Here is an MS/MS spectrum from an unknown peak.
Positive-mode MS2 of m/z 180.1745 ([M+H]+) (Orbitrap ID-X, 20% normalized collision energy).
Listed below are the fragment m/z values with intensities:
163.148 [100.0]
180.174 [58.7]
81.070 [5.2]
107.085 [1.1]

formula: C12H21N
class: Organic nitrogen compounds > Organonitrogen compounds > Amines
smiles: CC(N)C12CC3CC(CC(C3)C1)C2
name: rimantadine
